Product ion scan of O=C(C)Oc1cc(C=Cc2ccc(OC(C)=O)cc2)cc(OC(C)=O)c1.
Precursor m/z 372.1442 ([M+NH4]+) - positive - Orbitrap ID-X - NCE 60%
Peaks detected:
91.0540 <89> 107.0489 <263> 111.0438 <53> 119.0489 <282> 135.0439 <706> 183.0807 <93>
211.0759 <98> 229.0865 <999>
